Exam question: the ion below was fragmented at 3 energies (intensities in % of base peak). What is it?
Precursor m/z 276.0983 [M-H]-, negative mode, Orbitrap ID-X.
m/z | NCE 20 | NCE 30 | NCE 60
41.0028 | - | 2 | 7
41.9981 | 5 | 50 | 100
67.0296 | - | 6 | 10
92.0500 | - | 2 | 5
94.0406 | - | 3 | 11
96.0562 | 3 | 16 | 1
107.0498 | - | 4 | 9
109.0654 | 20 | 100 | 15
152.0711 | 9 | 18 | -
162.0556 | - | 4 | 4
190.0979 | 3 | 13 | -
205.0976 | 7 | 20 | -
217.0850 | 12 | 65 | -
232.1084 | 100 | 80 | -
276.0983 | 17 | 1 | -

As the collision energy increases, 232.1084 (C12H14N3O2-) gives way to 41.9981 (CNO-) as the dominant ion.
Can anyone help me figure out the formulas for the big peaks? 232.1084 C12H14N3O2-; 217.0850 C11H11N3O2-; 190.0979 C10H12N3O-; 152.0711 C8H10NO2-; 109.0654 C7H9O-; 96.0562 C4H6N3-; 94.0406 C4H4N3-; 41.9981 CNO-
Empirical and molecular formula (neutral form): C13H15N3O4
Deduced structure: Cc1oc(C)c(C(=O)Nc2cnn(CC(=O)O)c2)c1C
